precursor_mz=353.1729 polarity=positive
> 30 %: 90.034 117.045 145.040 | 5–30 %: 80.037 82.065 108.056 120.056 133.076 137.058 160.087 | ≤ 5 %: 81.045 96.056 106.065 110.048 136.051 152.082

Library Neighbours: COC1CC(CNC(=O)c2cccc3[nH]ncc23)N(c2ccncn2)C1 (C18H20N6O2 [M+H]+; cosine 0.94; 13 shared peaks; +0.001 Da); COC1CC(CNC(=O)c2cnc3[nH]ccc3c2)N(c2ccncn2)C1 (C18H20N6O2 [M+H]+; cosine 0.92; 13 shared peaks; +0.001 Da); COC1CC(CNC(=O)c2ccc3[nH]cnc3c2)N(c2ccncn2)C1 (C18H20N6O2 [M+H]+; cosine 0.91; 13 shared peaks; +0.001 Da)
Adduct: [M+H]+
Formula: C18H20N6O2
Fragments: 160.087 C9H10N3+, 145.040 C8H5N2O+, 133.076 C8H9N2+, 120.056 C6H6N3+, 117.045 C7H5N2+, 108.056 C5H6N3+, 82.065 C5H8N+, 80.037 C4H4N2+
Smiles: n1cc2cc(C(=O)NCC3CC(OC)CN3c3ccncn3)ccc2[nH]1
Instrument: Bruker timsTOF Pro 2
Collision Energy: 60 eV
Ccs: 191.5
